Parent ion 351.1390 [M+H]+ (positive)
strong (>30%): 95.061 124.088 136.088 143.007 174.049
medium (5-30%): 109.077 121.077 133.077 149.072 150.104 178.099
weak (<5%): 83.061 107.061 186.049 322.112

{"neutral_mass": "350.1310", "candidate_formulas": "C17H20ClFN4O (+2.2 ppm), C20H18F4O (+6.7 ppm), C13H26F3O3PS (+7.1 ppm), C14H24ClFN4OS (-7.5 ppm); 82 CHNOPSFCl formulas within 10 ppm", "formula": "C17H20ClFN4O", "groups": "amide, secondary amine, benzene ring, pyrrolidine, pyrazole, aryl fluoride, aryl chloride", "smiles": "CN(Cc1c(F)cccc1Cl)C(=O)C1CNCC1c1cnn(C)c1", "instrument": "Bruker timsTOF Pro 2", "collision_energy": "40 eV", "ccs": "183.1"}
